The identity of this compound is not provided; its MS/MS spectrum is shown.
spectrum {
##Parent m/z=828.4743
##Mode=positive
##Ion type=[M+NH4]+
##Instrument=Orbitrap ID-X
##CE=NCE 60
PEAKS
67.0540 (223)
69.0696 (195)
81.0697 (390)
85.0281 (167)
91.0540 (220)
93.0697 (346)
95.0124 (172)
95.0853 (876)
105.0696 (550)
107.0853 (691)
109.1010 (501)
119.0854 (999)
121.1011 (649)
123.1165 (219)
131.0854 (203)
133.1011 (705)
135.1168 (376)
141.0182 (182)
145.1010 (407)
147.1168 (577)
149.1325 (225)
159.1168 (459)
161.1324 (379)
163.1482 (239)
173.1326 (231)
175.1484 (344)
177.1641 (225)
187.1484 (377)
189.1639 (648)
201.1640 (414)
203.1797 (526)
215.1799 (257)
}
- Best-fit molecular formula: C42H66O15
- SMILES: CC1(C)CCC2(C(=O)OC3OC(CO)C(O)C(O)C3O)CCC3(C)C(=CCC4C5(C)CC(O)C(OC6OC(C(=O)O)C(O)C(O)C6O)C(C)(C)C5CCC43C)C2C1
- Known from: Galium rivale
